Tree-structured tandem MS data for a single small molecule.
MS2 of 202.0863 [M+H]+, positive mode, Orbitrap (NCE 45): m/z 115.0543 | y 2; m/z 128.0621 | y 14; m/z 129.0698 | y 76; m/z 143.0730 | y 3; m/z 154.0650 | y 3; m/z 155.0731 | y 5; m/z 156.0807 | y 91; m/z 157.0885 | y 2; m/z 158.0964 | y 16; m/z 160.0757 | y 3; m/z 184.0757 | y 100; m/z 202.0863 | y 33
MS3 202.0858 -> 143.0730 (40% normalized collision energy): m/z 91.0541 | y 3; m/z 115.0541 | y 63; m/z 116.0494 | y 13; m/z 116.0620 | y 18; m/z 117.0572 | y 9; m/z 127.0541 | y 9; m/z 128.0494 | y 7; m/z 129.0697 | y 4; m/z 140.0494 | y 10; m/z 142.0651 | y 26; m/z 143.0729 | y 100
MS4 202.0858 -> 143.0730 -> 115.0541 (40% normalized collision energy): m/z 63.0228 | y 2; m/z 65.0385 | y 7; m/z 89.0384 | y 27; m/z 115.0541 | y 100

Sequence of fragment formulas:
C12H12NO2+ -(C2H3O2)-> C10H9N+ -(CH2N)-> C9H7+
{"formula": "C12H11NO2", "smiles": "c1ccc2c(C)c(C(=O)O)c(C)nc2c1"}
